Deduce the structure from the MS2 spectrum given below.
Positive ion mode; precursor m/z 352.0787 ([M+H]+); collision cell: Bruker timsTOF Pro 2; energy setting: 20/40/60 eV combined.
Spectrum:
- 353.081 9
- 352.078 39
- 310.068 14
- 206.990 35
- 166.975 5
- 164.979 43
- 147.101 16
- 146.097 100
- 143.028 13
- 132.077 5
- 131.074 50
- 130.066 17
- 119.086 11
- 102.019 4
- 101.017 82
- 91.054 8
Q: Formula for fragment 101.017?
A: C3H5N2S+
Q: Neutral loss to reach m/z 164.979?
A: C12H13NO
Q: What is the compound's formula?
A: C15H17N3O3S2
Q: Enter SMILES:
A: O=S(=O)(c1cnc(NC(C)=O)s1)N1CCc2cc(C)c(C)cc21
